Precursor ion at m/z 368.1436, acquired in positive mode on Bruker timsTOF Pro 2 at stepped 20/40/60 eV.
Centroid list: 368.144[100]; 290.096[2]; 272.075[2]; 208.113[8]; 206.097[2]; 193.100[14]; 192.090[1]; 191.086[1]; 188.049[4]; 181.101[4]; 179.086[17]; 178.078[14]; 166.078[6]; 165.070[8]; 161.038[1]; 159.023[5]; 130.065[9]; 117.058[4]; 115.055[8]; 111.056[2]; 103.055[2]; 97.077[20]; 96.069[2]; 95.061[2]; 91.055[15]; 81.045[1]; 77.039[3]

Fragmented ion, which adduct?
[M+H]+
Anyone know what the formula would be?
C20H21N3O2S
Give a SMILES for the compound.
Cc1cnn(C)c1S(=O)(=O)N1Cc2ccccc2C(c2ccccc2)C1
